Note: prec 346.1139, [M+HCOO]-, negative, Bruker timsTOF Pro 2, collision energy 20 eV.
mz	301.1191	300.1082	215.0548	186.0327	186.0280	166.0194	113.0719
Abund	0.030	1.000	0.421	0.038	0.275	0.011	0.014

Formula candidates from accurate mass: C12H14F3N5O (+2.2 ppm), C12H22F3NS2 (+3.7 ppm), C14H23NO2S2 (-4.4 ppm), C10H19N7S2 (+4.5 ppm), C9H18F3N5OS (-9.0 ppm); 34 CHNOPSFCl formulas within 10 ppm. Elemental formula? C12H14F3N5O. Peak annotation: 300.1082 C12H13F3N5O-; 215.0548 C8H6F3N4-; 186.0280 C7H3F3N3-. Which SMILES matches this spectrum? CC(C)NC(=O)NCc1nnc2ccc(C(F)(F)F)cn12.
